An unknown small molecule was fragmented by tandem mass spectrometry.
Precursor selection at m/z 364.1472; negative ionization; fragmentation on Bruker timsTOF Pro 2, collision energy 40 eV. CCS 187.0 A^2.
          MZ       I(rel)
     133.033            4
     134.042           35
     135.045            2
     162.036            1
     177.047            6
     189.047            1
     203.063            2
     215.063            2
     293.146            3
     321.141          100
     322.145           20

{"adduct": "[M-H]-", "formula": "C21H20FN3O2", "smiles": "c1cc(F)cc2cc(C(=O)N3CCC(C(N)=O)(c4ccccc4)CC3)[nH]c12"}
